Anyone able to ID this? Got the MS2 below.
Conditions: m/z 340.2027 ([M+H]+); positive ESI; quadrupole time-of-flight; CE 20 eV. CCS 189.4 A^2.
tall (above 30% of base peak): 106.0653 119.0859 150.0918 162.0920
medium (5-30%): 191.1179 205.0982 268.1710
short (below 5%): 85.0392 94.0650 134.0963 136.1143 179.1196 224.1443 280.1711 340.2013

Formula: C20H25N3O2
Smiles: CCNC(=O)c1ccc(CNC(=O)NCc2ccc(CC)cc2)cc1
